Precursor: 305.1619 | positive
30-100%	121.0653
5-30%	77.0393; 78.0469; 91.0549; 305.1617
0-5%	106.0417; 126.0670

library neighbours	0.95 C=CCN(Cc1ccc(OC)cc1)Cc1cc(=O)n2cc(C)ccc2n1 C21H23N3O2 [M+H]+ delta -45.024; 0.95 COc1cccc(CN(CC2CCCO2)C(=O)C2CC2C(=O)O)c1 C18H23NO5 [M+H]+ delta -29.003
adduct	[M+H]+
formula	C15H20N4O3
precursor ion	C15H21N4O3+
fragments	121.0653 C8H9O+, 91.0549 C7H7+, 77.0393 C6H5+
groups	amide; methoxy; benzene ring
name	2-(3,4-dimethyl-5-oxo-4,5-dihydro-1H-1,2,4-triazol-1-yl)-N-[(3-methoxyphenyl)methyl]-N-methylacetamide
smiles	O(C)c1cccc(CN(C)C(=O)Cn2nc(C)n(C)c2=O)c1
instrument	Bruker timsTOF Pro 2
collision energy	20/40/60 eV combined
ccs	173.5
